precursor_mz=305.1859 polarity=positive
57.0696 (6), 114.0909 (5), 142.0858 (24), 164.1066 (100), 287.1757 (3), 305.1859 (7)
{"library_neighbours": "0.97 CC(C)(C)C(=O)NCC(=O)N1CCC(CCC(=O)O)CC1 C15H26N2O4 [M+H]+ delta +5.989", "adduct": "[M+H]+", "neutral_mass": "304.1787", "formula": "C17H24N2O3", "fragments": "164.1066 C10H14NO+; 142.0858 C7H12NO2+; 114.0909 C6H12NO+; 57.0696 C4H9+", "groups": "amide, benzene ring, morpholine", "smiles": "CC(C)(C)C(=O)NCC(=O)N1CCOC(c2ccccc2)C1", "instrument": "Orbitrap ID-X", "collision_energy": "20% (normalized)"}
